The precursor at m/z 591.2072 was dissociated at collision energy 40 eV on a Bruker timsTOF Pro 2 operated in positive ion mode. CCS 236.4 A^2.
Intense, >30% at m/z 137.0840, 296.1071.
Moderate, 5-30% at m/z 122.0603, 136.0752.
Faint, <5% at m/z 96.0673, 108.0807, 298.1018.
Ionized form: [2M+H]+. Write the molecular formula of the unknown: C13H17N3O3S. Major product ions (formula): 136.0752 C8H10NO+, 122.0603 C7H8NO+. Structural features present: methoxy; aniline nitrogen; sulfonamide; benzene ring; pyrazole. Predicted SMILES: Cc1nn(C)cc1S(=O)(=O)Nc1cc(C)ccc1OC.
